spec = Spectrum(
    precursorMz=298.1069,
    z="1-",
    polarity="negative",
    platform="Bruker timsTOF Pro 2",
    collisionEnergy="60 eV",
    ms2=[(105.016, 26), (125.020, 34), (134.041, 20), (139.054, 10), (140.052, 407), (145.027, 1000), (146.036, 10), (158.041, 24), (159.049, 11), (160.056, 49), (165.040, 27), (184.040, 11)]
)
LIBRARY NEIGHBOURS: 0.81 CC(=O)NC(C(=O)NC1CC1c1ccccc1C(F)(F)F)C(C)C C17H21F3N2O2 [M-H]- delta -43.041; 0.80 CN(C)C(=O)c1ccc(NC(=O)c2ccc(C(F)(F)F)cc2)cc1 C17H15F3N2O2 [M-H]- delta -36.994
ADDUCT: [M-H]-
FORMULA: C15H16F3NO2
FRAGMENTS: 145.027 C7H4F3-, 125.020 C7H3F2-
SMILES: C1CC2CC(C(=O)O)C1N2Cc1cccc(C(F)(F)F)c1
